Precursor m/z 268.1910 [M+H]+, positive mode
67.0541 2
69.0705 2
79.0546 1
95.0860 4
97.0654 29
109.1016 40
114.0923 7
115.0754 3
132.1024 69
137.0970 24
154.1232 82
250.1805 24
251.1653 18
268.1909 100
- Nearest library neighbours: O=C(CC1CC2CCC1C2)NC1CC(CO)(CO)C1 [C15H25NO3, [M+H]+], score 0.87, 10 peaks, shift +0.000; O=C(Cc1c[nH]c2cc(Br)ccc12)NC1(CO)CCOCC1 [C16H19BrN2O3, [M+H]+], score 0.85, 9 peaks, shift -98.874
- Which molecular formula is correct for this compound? C15H25NO3
- What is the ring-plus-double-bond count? 4
- What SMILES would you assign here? O=C(CC1CC2CCC1C2)NC1(CO)CCOCC1
- MS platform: Bruker timsTOF Pro 2
- CE: 20 eV
- CCS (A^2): 165.3
